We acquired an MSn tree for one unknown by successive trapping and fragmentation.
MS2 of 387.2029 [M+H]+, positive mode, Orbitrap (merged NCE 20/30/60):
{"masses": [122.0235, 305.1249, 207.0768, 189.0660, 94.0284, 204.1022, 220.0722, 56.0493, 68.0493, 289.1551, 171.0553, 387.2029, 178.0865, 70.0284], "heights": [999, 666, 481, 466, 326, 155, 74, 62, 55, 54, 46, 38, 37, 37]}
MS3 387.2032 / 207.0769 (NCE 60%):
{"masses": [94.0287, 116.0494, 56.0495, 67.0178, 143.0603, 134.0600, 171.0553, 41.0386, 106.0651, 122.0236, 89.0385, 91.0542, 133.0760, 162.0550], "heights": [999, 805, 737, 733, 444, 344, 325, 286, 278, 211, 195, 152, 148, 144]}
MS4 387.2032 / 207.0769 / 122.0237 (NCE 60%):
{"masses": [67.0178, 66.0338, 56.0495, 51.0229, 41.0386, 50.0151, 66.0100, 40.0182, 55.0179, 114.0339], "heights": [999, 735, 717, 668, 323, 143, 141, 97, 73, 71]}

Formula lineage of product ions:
C20H27N4O4+, minus C10H16N2O gives C10H11N2O3+, minus C4H7NO gives C6H4NO2+
1. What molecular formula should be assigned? C20H26N4O4
2. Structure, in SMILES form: CCc1nnc(C2CC(O)CN2C(=O)c2ccnc(OC3CCCCC3)c2)o1
